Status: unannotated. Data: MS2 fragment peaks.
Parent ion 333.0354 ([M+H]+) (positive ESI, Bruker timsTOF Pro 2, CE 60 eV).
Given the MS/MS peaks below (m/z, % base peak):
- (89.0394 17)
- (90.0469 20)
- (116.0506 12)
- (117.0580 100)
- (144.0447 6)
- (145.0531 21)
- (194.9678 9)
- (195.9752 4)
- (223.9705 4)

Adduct [M+H]+ -> M = 333.0354 - 1.0073 = 332.0281 Da
The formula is C14H13BrN4O (+2.6 ppm, RDBE 10).
Peak-by-peak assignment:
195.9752 C8H7BrN+, loss of C6H7N3O
194.9678 C8H6BrN+, loss of C6H8N3O
144.0447 C9H6NO+, loss of C5H8BrN3
117.0580 C8H7N+, loss of C6H7BrN3O
116.0506 C8H6N+, loss of C6H8BrN3O
For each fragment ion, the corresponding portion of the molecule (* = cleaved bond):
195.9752 *c1cc(Br)cnc1C1CC1
194.9678 *c1cc(Br)cnc1C1CC1
144.0447 *C(=O)c1cc(*)cnc1C1CC1
117.0580 *c1cnc(C2CC2)c(*)c1
The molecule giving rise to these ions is Cc1nccc(NC(=O)c2cc(Br)cnc2C2CC2)n1 (C14H13BrN4O).
